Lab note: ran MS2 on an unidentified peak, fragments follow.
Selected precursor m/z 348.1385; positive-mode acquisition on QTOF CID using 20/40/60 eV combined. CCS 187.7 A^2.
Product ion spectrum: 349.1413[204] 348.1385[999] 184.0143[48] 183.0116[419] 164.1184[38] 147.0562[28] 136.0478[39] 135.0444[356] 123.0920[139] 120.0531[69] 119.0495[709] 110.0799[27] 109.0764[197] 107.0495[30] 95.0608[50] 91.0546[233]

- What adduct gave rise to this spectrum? [M+H]+
- Identify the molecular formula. C17H21N3O3S
- 2D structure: Cn1nccc1C1CCN(S(=O)(=O)c2ccc3c(c2)CCO3)CC1
